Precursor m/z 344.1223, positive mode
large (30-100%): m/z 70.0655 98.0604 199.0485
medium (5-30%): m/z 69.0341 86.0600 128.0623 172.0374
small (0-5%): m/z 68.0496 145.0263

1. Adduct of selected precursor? [M+H]+
2. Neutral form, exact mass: 343.1144
3. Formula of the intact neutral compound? C15H16F3N3O3
4. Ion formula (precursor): C15H17F3N3O3+
5. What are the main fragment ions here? 199.0485 C9H6F3N2+, 98.0604 C5H8NO+, 70.0655 C4H8N+
6. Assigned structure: O=C(C)Nc1ccc(C(F)(F)F)cc1NC(=O)CN1CCCC1=O
7. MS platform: Bruker timsTOF Pro 2
8. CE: 60 eV
9. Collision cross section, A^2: 176.6
